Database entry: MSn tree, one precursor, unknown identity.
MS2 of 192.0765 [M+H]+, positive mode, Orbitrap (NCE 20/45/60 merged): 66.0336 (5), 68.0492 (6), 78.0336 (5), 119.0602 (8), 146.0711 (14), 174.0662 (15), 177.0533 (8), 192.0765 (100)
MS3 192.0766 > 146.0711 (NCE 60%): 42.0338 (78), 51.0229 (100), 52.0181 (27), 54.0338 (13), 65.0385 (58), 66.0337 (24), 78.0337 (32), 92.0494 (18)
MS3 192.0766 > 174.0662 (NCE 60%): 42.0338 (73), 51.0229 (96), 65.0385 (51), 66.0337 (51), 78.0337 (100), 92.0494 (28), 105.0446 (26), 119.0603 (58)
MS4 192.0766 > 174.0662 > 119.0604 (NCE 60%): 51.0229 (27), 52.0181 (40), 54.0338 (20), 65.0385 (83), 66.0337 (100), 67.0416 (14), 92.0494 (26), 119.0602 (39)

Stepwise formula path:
C9H10N3O2+ -(CH2O2)-> C8H8N3+
C9H10N3O2+ -(H2O)-> C9H8N3O+ -(C2HNO)-> C7H7N2+
FORMULA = C9H9N3O2
SMILES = Cc1cc2ncc(C(=O)O)c(C)n2n1
